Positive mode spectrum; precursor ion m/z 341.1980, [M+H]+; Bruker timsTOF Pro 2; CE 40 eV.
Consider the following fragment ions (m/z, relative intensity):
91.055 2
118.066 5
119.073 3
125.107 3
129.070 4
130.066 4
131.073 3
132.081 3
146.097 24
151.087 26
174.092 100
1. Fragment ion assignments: 174.092 C11H12NO+; 151.087 C8H11N2O+; 146.097 C10H12N+
2. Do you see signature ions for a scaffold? 91.055 = benzyl/tropylium
3. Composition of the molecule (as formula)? C19H24N4O2
4. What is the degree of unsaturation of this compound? 10
5. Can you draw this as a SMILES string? CC(C)c1cc(C(=O)NCc2cccc(N3CCCC3=O)c2)n(C)n1
6. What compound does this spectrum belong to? 1-methyl-N-{[3-(2-oxopyrrolidin-1-yl)phenyl]methyl}-3-(propan-2-yl)-1H-pyrazole-5-carboxamide
